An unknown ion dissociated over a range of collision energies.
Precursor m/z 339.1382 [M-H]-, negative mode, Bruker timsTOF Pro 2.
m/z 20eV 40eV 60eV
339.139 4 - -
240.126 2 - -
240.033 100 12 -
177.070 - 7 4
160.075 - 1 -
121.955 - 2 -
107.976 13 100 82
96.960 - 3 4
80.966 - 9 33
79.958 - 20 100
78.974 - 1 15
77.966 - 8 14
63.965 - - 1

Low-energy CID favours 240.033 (C10H10NO4S-), whereas high-energy CID favours 79.958 (O3S-).
{"formula": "C16H24N2O4S", "smiles": "CC1CCCCN1S(=O)(=O)NCC(Cc1ccccc1)C(=O)O", "name": "2-benzyl-3-{[(2-methylpiperidin-1-yl)sulfonyl]amino}propanoic acid"}
